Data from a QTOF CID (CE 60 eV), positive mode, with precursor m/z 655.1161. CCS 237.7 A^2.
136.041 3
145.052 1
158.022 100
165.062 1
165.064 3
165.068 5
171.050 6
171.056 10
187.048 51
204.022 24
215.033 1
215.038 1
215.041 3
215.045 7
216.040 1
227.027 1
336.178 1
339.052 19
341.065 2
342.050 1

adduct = [2M+Na]+
formula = C14H12N4O3S
fragments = 339.052 C14H12N4NaO3S+
rdbe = 11
smiles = Cc1ccc(C(=O)NCc2nc(-c3ccsc3)no2)c(=O)[nH]1
